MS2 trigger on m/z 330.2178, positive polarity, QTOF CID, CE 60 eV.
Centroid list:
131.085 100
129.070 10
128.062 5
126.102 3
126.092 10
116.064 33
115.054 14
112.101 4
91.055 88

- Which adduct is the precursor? [M+H]+
- Top-ranked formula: C19H27N3O2
- Which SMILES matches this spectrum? CN1CCN(CC(=O)NC2CCCc3ccccc32)C(C)(C)C1=O
